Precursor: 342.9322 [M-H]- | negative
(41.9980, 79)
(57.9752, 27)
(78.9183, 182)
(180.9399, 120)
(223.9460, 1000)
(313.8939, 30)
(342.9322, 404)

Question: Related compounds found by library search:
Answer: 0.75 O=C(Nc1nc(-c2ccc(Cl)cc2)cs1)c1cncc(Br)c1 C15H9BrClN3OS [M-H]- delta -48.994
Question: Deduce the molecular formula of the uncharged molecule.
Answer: C10H9BrN4OS2
Question: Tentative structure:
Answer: CCSc1nnc(NC(=O)c2cncc(Br)c2)s1
Question: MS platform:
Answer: Orbitrap ID-X
Question: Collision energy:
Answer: stepped or merged NCE 20/30/60
